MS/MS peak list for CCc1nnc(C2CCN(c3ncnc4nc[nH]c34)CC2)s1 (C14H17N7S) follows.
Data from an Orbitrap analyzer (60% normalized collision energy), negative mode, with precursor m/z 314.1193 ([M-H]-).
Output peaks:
high [> 30 %]: [227.1041]
mid [5–30 %]: [57.9751 134.0464 [C5H4N5-] 146.0464 [C6H4N5-] 160.0619 [C7H6N5-] 198.0776 200.0931 [C10H10N5-]]
low [≤ 5 %]: [314.1185 [C14H16N7S-]]
